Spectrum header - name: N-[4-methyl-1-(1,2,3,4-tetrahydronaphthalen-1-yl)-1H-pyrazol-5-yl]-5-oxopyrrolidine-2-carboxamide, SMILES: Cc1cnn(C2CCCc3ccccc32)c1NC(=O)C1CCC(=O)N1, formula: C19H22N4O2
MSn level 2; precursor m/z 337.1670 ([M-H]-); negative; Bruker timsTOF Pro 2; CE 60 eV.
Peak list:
Large [>30%]: 96.057 [C4H6N3-] 122.036 [C5H4N3O-]
Medium [5-30%]: 82.031 [C4H4NO-]
Small [<5%]: 207.088 [C9H11N4O2-]
